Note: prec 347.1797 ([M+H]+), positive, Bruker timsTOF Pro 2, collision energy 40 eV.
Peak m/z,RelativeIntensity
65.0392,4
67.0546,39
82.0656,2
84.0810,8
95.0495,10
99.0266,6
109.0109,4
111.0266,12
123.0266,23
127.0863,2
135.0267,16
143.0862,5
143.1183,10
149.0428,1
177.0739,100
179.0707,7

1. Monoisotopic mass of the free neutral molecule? 346.1715
2. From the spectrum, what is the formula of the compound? C19H26N2O2S
3. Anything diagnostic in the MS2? 84.0810 = tetrahydropyridinium (piperidine type)
4. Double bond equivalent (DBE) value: 8
5. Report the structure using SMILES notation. CC(=O)NC1CCN(C(=O)C2(Sc3ccccc3)CCCC2)CC1
